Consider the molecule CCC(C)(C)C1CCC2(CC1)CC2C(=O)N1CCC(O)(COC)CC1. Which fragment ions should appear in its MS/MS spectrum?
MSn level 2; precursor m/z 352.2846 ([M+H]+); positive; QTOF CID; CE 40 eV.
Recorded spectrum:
# m (5 to 30%)
95.0866 [C7H11+],107.0865 [C8H11+],133.1024,189.1648 [C14H21+]
# s (over 30%)
96.0819 [C6H10N+],109.1021 [C8H13+],128.1080 [C7H14NO+],146.1186 [C7H16NO2+]
Collision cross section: 195.1
